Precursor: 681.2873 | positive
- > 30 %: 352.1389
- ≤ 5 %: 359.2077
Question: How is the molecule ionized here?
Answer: [2M+Na]+
Question: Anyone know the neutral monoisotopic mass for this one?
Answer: 329.1488
Question: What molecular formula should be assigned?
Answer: C16H19N5O3
Question: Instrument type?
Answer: Bruker timsTOF Pro 2
Question: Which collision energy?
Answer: stepped 20/40/60 eV
Question: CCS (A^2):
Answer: 256.4
